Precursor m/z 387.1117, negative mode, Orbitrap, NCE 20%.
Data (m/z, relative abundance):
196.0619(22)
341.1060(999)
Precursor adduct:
[M+HCOO]-
Which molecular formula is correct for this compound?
C19H19ClN2O2
Predicted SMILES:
O=C(Nc1ccccc1)c1ccc(Cl)c(NC(=O)C2CCCC2)c1
